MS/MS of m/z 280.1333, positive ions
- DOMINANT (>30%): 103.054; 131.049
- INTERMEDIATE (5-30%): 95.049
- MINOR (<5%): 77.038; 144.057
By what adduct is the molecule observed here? [M+H-H2O]+. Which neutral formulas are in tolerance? C18H19NO3 (+0.3 ppm), C16H21F2NS (+1.0 ppm), C13H22F3NOS (-2.8 ppm); 15 CHNOPSFCl formulas within 5 ppm. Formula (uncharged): C18H19NO3. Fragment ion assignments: 131.049 C9H7O+; 103.054 C8H7+; 95.049 C6H7O+. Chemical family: Cinnamic acids and derivatives / Cinnamic acid amides. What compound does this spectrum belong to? (-)-aegeline. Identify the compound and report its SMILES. COc1ccc(C(O)CNC(=O)C=Cc2ccccc2)cc1. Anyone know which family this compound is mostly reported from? Rutaceae. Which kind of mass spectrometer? Orbitrap ID-X. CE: NCE 60%.
